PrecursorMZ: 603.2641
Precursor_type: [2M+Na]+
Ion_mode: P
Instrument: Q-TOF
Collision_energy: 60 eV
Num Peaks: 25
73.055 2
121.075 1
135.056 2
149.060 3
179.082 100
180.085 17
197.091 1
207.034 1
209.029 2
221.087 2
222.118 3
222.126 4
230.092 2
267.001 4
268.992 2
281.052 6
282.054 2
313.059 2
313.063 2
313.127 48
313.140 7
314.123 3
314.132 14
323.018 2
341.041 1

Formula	C14H18N4O3
Fragments	313.127 C14H18N4NaO3+
Rdbe	8
Smiles	CC1Cc2c(C(=O)N(C)Cc3ccon3)n[nH]c2C(C)O1
Name	rac-(5R,7S)-N,5,7-trimethyl-N-[(1,2-oxazol-3-yl)methyl]-1H,4H,5H,7H-pyrano[3,4-c]pyrazole-3-carboxamide
